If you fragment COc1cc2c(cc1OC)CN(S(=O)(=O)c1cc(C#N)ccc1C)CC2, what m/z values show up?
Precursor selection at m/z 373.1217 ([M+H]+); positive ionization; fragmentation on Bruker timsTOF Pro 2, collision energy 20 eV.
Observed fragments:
161.0836	4	C10H11NO+
162.0915	8	C10H12NO+
164.0834	17	C10H12O2+
176.0831	7	C11H12O2+
178.0866	12	C10H12NO2+
192.1024	44	C11H14NO2+
193.1099	100	C11H15NO2+
373.1205	16	C19H21N2O4S+
